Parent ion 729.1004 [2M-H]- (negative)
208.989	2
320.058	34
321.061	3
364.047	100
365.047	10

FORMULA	C14H14F3NO5S
RDBE	7
SMILES	O=C(O)C1CCCN(C(=O)c2ccc(S(=O)(=O)C(F)(F)F)cc2)C1
INSTRUMENT	Bruker timsTOF Pro 2
COLLISION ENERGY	40 eV
CCS	242.3
